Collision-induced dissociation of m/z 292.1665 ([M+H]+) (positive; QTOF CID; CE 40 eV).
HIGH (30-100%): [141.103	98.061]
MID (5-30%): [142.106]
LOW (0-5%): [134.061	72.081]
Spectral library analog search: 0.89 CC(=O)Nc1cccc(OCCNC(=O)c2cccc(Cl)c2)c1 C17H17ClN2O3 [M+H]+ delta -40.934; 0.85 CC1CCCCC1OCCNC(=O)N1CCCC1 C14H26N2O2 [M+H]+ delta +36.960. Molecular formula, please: C15H21N3O3. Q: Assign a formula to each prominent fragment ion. 141.103 C7H13N2O+; 98.061 C5H8NO+. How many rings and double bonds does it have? 7. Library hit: N-[2-(3-acetamidophenoxy)ethyl]pyrrolidine-1-carboxamide. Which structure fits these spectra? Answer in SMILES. CC(=O)Nc1cccc(OCCNC(=O)N2CCCC2)c1.
